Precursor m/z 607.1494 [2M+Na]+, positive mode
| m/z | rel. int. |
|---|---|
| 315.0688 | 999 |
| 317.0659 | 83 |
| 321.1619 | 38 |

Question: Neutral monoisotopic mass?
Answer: 292.0794
Question: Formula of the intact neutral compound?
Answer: C13H13FN4OS
Question: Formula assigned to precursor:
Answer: C26H26F2N8NaO2S2+
Question: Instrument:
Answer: Bruker timsTOF Pro 2
Question: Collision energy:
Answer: 40 eV
Question: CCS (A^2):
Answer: 242.7
